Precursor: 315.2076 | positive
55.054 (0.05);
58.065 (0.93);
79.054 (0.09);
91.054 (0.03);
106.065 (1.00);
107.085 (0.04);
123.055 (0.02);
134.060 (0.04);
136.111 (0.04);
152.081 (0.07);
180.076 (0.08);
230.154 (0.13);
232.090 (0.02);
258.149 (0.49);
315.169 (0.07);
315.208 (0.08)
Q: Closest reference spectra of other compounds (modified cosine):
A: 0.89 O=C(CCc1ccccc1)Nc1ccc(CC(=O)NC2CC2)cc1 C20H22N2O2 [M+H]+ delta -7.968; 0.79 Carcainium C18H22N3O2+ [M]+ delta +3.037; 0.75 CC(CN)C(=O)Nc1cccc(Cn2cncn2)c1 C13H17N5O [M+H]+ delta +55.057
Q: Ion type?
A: [M+H]+
Q: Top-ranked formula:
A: C19H26N2O2
Q: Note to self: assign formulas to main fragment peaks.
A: 258.149 C16H20NO2+; 230.154 C15H20NO+; 136.111 C9H14N+; 134.060 C8H8NO+; 106.065 C7H8N+; 79.054 C6H7+; 58.065 C3H8N+; 55.054 C4H7+
Q: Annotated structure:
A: O=C(CCC1CCCC1)Nc1ccc(CC(=O)NC2CC2)cc1
Q: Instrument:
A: Orbitrap ID-X
Q: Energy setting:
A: stepped or merged NCE 20/30/60
